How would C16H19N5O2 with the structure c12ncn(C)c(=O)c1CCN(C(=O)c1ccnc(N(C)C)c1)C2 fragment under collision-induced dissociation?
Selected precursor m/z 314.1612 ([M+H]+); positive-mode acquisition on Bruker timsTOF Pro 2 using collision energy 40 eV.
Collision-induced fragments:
79.043 50
80.051 111
94.066 744
107.062 72
108.045 29
108.069 154
121.077 999
123.092 342
136.064 24
137.071 45
149.072 588
151.087 337
164.083 56
166.098 27
176.083 28
178.098 783
228.113 25
298.131 23
312.147 45
314.162 620
CCS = 182.6
